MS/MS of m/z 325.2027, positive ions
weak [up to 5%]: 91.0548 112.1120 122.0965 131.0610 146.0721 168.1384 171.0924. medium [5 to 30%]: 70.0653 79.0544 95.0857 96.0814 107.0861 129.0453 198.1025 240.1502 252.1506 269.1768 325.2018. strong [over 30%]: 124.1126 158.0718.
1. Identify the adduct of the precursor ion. [M+H]+
2. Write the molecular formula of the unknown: C19H24N4O
3. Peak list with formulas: 158.0718 C9H8N3+; 124.1126 C8H14N+; 79.0544 C6H7+
4. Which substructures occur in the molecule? amide; benzene ring; pyrrolidine
5. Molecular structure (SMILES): CCC(=O)N1CCCC1C1CCCN1c1cnc2ccccc2n1
6. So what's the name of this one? 1-[1'-(quinoxalin-2-yl)-[2,2'-bipyrrolidin]-1-yl]propan-1-one
7. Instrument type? Bruker timsTOF Pro 2
8. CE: 40 eV
9. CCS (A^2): 176.1
